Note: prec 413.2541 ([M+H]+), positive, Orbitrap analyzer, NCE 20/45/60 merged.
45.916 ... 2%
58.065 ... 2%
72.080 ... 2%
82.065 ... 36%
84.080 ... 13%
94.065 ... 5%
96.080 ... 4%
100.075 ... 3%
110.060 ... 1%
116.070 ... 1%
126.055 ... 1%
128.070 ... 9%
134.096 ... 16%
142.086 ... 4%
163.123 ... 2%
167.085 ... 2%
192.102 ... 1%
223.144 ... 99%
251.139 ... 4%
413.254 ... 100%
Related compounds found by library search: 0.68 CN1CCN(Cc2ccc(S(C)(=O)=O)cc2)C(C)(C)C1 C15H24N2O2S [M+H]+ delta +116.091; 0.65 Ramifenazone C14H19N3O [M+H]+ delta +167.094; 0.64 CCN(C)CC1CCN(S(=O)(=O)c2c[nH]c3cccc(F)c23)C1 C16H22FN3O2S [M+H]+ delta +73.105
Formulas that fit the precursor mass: C20H36ClF3N2O (0.0 ppm), C23H32N4O3 (-1.5 ppm), C16H29FN10O2 (+2.2 ppm), C18H35F3N4OS (-3.7 ppm), C20H33FN4O4 (-4.3 ppm); 29 CHNOPSFCl formulas within 5 ppm
Molecular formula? C23H32N4O3
Any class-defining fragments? 100.075 = methylene-morpholinium, 84.080 = tetrahydropyridinium (piperidine type)
Structure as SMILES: C1N(C)C(=O)COC12CC1CCC(C2)N1CC(=O)N1CCN(c2ccccc2)CC1
